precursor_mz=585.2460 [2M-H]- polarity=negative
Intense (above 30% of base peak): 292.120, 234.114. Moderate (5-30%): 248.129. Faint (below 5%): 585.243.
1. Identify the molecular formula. C15H19NO5
2. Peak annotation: 292.120 C15H18NO5-, 248.129 C14H18NO3-, 234.114 C13H16NO3-
3. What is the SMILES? O=C(O)COc1cccc(C(=O)NCC2CCCOC2)c1
4. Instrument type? Bruker timsTOF Pro 2
5. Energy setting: stepped 20/40/60 eV
6. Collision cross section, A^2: 231.4
